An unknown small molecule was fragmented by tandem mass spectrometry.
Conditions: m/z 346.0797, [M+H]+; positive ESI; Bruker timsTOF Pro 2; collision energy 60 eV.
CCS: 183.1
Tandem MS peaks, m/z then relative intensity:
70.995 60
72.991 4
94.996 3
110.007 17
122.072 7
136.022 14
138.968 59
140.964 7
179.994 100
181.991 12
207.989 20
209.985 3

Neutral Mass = 345.0718
Precursor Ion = C15H16N5OS2+
Fragments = 207.989 C9H6NOS2+; 179.994 C8H6NS2+; 122.072 C6H8N3+; 110.007 C5H4NS+
Formula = C15H15N5OS2
Rdbe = 11
Groups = amide, aniline nitrogen, thiophene, thiazole, pyrimidine
Name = 4-methyl-N-{2-[(pyrimidin-2-yl)amino]ethyl}-2-(thiophen-3-yl)-1,3-thiazole-5-carboxamide
Smiles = Cc1nc(-c2ccsc2)sc1C(=O)NCCNc1ncccn1
